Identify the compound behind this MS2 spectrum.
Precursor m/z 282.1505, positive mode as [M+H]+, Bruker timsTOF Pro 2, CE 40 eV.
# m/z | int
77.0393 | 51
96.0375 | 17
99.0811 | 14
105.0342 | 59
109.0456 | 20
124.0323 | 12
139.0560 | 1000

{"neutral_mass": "281.1427", "precursor_ion": "C15H21FNO3+", "fragments": "139.0560 C8H8FO+", "formula": "C15H20FNO3", "rdbe": "6", "groups": "amide, methoxy, benzene ring, aryl fluoride", "smiles": "COc1ccc(CNC(=O)C2CCCOC2C)cc1F"}
